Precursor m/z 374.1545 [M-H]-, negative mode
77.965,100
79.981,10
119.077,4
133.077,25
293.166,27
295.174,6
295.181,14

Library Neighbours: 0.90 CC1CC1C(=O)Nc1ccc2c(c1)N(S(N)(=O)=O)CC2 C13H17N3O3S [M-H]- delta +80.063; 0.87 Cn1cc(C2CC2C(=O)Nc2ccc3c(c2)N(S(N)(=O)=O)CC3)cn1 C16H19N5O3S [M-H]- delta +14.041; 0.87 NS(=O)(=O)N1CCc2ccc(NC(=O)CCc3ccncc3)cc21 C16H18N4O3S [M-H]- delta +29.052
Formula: C19H25N3O3S
Smiles: NS(=O)(=O)N1CCc2ccc(NC(=O)C3C4CC5CC(C4)CC3C5)cc21
Name: N-(1-sulfamoyl-2,3-dihydro-1H-indol-6-yl)adamantane-2-carboxamide
Instrument: Bruker timsTOF Pro 2
Collision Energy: 60 eV
Ccs: 202.2
